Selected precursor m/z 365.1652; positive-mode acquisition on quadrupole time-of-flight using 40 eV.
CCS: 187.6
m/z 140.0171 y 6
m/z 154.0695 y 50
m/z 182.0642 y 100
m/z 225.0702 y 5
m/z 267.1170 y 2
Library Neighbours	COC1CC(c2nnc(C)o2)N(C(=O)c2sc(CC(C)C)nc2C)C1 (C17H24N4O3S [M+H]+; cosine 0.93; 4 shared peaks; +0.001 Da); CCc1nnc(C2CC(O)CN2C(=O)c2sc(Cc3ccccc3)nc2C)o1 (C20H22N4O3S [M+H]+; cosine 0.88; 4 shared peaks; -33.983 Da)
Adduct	[M+H]+
Candidate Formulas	C12H27F2N2O6P (+1.2 ppm), C17H24N4O3S (+2.8 ppm), C15H26FN2O5P (+4.4 ppm), C14H20N8O4 (-7.8 ppm), C17H27F2O4P (-9.8 ppm); 76 CHNOPSFCl formulas within 10 ppm
Formula	C17H24N4O3S
Smiles	c1(CC(C)C)nc(C)c(C(=O)N2CC(O)CC2c2nnc(CC)o2)s1
